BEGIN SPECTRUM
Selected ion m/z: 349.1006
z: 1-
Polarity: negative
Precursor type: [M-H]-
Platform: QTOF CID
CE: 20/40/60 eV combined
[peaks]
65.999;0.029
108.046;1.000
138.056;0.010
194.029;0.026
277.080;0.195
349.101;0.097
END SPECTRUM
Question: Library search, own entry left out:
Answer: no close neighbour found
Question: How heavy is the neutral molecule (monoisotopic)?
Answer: 350.1078
Question: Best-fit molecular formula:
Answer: C17H16F2N2O4
Question: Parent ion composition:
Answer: C17H15F2N2O4-
Question: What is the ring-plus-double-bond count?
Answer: 10
Question: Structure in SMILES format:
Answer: O=C(O)CCN(Cc1cccc(F)c1F)C(=O)c1cc(C2CC2)on1
